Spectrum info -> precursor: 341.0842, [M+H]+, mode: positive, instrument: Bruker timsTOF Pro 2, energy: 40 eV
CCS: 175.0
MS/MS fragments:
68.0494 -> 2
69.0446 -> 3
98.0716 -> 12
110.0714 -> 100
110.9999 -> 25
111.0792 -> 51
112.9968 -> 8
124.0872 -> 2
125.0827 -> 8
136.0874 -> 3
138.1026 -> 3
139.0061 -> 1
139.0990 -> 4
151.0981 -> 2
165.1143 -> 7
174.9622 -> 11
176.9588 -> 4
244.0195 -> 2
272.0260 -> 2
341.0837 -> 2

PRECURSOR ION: C14H18ClN4O2S+
FORMULA: C14H17ClN4O2S
RDBE: 8
SMILES: C=CCN(Cc1nnc(C)n1C)S(=O)(=O)c1cccc(Cl)c1
